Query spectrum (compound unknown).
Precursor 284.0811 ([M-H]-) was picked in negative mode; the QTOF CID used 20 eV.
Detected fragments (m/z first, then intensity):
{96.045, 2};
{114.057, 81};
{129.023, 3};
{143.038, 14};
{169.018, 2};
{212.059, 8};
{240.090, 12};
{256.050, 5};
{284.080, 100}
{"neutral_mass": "285.0880", "fragments": "256.050 C10H11ClN3O3-, 240.090 C11H15ClN3O-, 212.059 C9H11ClN3O-, 143.038 C6H8ClN2-, 114.057 C5H8NO2-", "neutral_losses": "C2H4 (ethylene) to 256.050, CO2 (carbon dioxide) to 240.090", "formula": "C12H16ClN3O3", "rdbe": "6", "groups": "carboxylic acid, amide, pyrazole, aryl chloride", "smiles": "Cc1nn(CC(=O)NC2(C(=O)O)CCC2)c(C)c1Cl"}
